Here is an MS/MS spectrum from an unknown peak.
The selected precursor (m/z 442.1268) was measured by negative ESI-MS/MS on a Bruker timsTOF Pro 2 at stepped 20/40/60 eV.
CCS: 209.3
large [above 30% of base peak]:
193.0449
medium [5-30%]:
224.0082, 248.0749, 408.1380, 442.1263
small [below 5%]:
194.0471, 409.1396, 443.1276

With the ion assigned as [M-H]-, the free molecule has mass 442.1268 + 1.0073 = 443.1341.
233 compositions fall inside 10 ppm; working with C22H25N3O3S2 (+0.8 ppm; RDBE 12).
Fragment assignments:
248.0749 C13H14NO2S-, loss of C9H10N2OS
193.0449 C9H9N2OS-, loss of C13H15NO2S
Q: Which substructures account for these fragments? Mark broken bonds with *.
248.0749 *SC(C)C(=O)NC1(CO)Cc2ccccc2C1
193.0449 *Cc1nc2sc(C)c(C)c2c(=O)[nH]1
Match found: C22H25N3O3S2 / Cc1sc2nc(CSC(C)C(=O)NC3(CO)Cc4ccccc4C3)[nH]c(=O)c2c1C
